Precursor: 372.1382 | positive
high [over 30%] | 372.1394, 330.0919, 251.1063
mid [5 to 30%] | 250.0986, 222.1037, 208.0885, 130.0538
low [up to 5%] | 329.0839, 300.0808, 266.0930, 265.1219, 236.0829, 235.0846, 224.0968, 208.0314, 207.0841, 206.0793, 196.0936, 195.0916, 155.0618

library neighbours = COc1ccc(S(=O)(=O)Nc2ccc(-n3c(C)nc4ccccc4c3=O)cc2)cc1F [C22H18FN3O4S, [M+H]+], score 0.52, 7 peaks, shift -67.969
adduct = [M+H]+
formula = C19H21N3O3S
fragments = 330.0919 C16H16N3O3S+, 329.0839 C16H15N3O3S+, 250.0986 C15H12N3O+, 222.1037 C14H12N3+, 130.0538 C8H6N2+
smiles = Cc1cc(Nc2ncnc3ccc(S(C)(=O)=O)cc23)ccc1OC(C)C
instrument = Bruker timsTOF Pro 2
collision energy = 20/40/60 eV combined
ccs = 201.6
